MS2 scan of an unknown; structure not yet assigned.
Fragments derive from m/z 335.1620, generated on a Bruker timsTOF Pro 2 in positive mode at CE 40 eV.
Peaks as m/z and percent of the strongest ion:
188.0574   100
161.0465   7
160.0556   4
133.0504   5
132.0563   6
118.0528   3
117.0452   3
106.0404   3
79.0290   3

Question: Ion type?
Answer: [M+H]+
Question: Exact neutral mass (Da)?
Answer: 334.1542
Question: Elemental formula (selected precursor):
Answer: C18H19N6O+
Question: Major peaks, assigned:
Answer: 188.0574 C8H6N5O+, 79.0290 C4H3N2+
Question: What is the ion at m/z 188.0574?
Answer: C8H6N5O+
Question: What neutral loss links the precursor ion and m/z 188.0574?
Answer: C10H13N
Question: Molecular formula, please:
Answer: C18H18N6O
Question: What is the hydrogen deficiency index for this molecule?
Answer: 13
Question: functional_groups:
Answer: urea; benzene ring; pyrazole; pyrimidine
Question: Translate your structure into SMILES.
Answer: c1ccnc(-n2cc(NC(=O)N3CC(C)C3c3ccccc3)cn2)n1
